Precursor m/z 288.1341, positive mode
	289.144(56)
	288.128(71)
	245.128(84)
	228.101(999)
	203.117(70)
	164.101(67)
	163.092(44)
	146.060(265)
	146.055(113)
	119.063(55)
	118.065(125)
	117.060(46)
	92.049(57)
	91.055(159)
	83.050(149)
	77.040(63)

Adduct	[M+H]+
Neutral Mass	287.1270
Formula	C15H17N3O3
Fragments	245.128 C14H17N2O2+; 228.101 C14H14NO2+; 203.117 C12H15N2O+; 146.060 C9H8NO+; 118.065 C8H8N+; 91.055 C7H7+; 83.050 C5H7O+; 77.040 C6H5+
Diagnostic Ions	91.055 = benzyl/tropylium; 77.040 = phenyl
Smiles	C1(C)CC1C(=O)Nc1ccc(C2CC(=O)NC(=O)N2)cc1
Instrument	Bruker timsTOF Pro 2
Collision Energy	stepped 20/40/60 eV
Ccs	176.5
